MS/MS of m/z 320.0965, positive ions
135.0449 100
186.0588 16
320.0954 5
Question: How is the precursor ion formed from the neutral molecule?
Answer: [M+H]+
Question: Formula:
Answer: C16H17NO4S
Question: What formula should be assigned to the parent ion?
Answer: C16H18NO4S+
Question: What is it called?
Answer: N-[2-(benzenesulfonyl)ethyl]-2-hydroxy-4-methylbenzamide
Question: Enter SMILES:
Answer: Cc1ccc(C(=O)NCCS(=O)(=O)c2ccccc2)c(O)c1
Question: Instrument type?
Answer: Bruker timsTOF Pro 2
Question: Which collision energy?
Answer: 20 eV
Question: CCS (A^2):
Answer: 172.6
